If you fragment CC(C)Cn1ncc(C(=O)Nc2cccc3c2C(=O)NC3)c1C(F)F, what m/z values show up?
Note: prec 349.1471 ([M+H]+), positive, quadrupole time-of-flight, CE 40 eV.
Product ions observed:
LOW ABUNDANCE | 125.015 [C5H2FN2O+]
LESS ABUNDANT | 201.084 [C9H11F2N2O+]
ABUNDANT | 145.022 [C5H3F2N2O+]
Collision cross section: 177.5
